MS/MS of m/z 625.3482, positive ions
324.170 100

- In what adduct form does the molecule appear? [2M+Na]+
- Give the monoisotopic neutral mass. 301.1790
- Which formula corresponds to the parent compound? C17H23N3O2
- Deduce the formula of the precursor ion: C34H46N6NaO4+
- Instrument: Bruker timsTOF Pro 2
- Collision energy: 60 eV
- Collision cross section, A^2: 251.0
